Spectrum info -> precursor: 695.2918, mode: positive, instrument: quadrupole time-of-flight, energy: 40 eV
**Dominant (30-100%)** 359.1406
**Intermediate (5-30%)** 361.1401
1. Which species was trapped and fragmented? [2M+Na]+
2. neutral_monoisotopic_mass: 336.1508
3. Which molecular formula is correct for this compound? C17H24N2O3S
